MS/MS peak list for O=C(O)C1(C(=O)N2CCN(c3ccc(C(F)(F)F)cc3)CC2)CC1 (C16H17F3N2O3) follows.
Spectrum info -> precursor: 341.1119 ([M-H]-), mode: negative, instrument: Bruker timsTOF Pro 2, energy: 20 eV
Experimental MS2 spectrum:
+++ (30-100%)	297.122 [C15H16F3N2O-],186.054 [C9H7F3N-]
++ (5-30%)	341.113 [C16H16F3N2O3-],229.096 [C11H12F3N2-],110.062 [C6H8NO-]
+ (0-5%)	228.064 [C11H9F3NO-]
Collision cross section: 181.4
